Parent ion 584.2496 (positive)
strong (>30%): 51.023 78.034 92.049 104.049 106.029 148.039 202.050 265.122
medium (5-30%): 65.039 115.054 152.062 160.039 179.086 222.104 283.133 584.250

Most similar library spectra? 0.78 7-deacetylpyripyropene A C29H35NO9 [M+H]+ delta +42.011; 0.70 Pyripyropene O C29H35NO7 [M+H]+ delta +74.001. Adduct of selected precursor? [M+H]+. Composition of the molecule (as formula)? C31H37NO10. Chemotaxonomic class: Steroids and steroid derivatives / Hydroxysteroids. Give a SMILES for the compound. CC(=O)OCC1(C)C(OC(C)=O)CCC2(C)C1CC(OC(C)=O)C1(C)Oc3cc(-c4cccnc4)oc(=O)c3C(O)C21. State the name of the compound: Pyripyropene A. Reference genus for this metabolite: Aspergillus. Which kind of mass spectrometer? Orbitrap ID-X, MSn scans merged into one pseudo-MS2. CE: stepped or merged NCE 20/40/45/60.
